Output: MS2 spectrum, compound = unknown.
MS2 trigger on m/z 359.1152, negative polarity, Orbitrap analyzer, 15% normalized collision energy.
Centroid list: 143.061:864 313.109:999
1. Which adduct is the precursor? [M+HCOO]-
2. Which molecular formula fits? C19H14N4O
3. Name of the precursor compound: 1,3-Di-6-quinolylurea
4. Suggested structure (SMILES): c1c(NC(=O)Nc2ccc3ncccc3c2)ccc2ncccc12
